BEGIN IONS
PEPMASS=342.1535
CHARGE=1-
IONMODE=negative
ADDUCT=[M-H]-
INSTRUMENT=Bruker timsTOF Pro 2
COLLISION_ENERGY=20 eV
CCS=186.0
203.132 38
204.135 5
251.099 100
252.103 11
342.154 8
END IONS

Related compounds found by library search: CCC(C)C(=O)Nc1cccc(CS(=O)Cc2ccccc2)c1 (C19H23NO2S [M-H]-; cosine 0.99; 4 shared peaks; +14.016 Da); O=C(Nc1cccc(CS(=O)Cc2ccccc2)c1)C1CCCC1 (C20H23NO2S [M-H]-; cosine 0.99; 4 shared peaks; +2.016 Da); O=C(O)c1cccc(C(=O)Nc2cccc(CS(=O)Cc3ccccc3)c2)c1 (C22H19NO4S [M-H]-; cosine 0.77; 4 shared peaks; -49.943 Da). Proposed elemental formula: C20H25NO2S. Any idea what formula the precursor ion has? C20H24NO2S-. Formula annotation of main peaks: 251.099 C13H17NO2S-, 203.132 C13H17NO-. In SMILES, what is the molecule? CCC(C)(C)C(=O)Nc1cccc(CS(=O)Cc2ccccc2)c1.
